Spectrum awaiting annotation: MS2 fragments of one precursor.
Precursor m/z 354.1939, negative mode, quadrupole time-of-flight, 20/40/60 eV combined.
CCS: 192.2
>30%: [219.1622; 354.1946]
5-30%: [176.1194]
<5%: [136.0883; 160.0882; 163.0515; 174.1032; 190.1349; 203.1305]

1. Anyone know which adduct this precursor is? [M-H]-
2. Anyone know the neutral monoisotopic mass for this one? 355.2008
3. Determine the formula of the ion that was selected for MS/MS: C19H24N5O2-
4. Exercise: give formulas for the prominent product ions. 219.1622 C12H19N4-, 190.1349 C11H16N3-, 176.1194 C10H14N3-, 160.0882 C9H10N3-
5. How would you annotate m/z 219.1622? C12H19N4-
6. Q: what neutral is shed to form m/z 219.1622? C7H5NO2
7. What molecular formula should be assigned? C19H25N5O2
8. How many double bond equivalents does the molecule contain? 10
9. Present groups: amide, pyridine, pyrrolidine
10. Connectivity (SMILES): Cc1cncc(C(=O)N2CC(c3nc(C(C)C)n[nH]3)C(C3CC3)C2)c1O
11. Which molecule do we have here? 3-[(3R,4R)-3-cyclopropyl-4-[3-(propan-2-yl)-1H-1,2,4-triazol-5-yl]pyrrolidine-1-carbonyl]-5-methylpyridin-4-ol
